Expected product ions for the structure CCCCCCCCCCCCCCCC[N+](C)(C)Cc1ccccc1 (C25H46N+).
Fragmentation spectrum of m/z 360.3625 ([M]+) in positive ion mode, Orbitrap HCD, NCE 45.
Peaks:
mz, rel_int
58.0649, 47
91.0539, 100
268.2994, 19
